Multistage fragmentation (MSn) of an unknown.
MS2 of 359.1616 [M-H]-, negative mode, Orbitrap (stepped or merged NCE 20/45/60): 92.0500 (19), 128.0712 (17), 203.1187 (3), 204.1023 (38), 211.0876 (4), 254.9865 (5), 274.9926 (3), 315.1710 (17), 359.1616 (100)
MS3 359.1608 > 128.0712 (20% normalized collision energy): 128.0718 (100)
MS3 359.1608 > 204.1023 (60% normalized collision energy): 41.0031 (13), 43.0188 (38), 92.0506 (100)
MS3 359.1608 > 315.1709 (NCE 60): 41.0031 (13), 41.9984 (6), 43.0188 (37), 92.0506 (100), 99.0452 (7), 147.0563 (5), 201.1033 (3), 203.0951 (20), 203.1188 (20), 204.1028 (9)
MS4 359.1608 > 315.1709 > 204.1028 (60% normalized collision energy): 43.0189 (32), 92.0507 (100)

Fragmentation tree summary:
C19H23N2O5- -(C13H13NO3)-> C6H10NO2-
C19H23N2O5- -(C7H9NO3)-> C12H14NO2-
C19H23N2O5- -(CO2)-> C18H23N2O3- -(C6H9NO)-> C12H14NO2-
{"formula": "C19H24N2O5", "name": "1-[4-(oxane-3-amido)benzoyl]piperidine-4-carboxylic acid", "smiles": "O=C(O)C1CCN(C(=O)c2ccc(NC(=O)C3CCCOC3)cc2)CC1"}
